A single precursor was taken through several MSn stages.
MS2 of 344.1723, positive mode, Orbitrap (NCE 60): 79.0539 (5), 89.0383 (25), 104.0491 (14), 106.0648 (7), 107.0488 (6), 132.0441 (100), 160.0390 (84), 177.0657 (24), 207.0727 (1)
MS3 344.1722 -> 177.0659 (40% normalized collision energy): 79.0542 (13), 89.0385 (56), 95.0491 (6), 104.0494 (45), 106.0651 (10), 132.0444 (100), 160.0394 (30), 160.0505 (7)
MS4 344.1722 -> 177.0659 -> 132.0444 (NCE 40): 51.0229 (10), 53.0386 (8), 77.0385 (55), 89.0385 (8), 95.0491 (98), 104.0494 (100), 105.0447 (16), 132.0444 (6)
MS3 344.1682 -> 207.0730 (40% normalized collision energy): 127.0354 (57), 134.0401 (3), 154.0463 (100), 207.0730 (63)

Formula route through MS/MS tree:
C17H22N5O3+ -(C8H13N3O)-> C9H9N2O2+ -(CH3NO)-> C8H6NO+
What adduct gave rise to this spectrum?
[M+H]+
Elemental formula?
C17H21N5O3
Enter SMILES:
Cc1noc(C2CCN(C(=O)c3ccc(CNC(N)=O)cc3)CC2)n1
